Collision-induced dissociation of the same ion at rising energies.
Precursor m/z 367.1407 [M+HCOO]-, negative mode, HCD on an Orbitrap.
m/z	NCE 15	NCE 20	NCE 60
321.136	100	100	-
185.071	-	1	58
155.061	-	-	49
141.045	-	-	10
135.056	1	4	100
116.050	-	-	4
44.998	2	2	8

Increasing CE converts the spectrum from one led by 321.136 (C18H17N4O2-) to one led by 135.056 (C7H7N2O-).
Which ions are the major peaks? 321.136 C18H17N4O2-, 185.071 C11H9N2O-, 155.061 C10H7N2-, 135.056 C7H7N2O-
Best-fit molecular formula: C18H18N4O2
Propose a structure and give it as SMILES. O=C(NCCn1cnc(C2CC2)cc1=O)c1ccc2cc[nH]c2c1
